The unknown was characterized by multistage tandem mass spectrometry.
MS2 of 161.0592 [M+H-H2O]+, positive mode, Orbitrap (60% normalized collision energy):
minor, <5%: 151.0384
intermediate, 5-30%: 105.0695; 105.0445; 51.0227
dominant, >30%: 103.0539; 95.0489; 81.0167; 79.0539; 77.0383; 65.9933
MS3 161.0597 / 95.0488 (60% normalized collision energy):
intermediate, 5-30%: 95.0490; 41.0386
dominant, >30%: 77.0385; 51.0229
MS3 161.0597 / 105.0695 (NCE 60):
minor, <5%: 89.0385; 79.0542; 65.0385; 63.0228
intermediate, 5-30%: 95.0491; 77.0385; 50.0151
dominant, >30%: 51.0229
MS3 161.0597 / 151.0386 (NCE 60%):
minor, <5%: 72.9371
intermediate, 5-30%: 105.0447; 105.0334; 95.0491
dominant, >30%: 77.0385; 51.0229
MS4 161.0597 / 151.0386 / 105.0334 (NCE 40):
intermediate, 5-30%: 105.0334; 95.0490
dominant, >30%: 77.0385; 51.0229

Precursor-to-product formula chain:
C10H9O2+, minus C4H2O gives C6H7O+
C10H9O2+, minus C2O2 gives C8H9+
What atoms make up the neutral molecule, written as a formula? C10H10O3. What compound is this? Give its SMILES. CC1COc2c(C(=O)O)cccc21.
